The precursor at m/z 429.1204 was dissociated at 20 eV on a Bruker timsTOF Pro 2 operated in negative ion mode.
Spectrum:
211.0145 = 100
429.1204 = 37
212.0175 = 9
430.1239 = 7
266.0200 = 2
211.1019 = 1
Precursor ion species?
[M-H]-
Q: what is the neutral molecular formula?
C21H20F2N4O2S
List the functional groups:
amide, secondary amine, benzene ring, thiazole, aryl fluoride
Proposed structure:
CC(C)(NCC(=O)Nc1nc(-c2ccc(F)c(F)c2)cs1)C(=O)Nc1ccccc1
